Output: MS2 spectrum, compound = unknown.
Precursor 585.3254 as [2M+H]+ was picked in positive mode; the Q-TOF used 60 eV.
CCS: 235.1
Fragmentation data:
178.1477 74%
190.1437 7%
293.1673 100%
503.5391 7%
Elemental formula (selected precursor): C32H43F2N4O4+
Formula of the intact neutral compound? C16H21FN2O2
What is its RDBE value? 7
Functional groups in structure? amide; secondary amine; benzene ring; pyrrolidine
Structure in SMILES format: CCOc1ccc2c(c1)CN(C(=O)C1CC(F)CN1)CC2
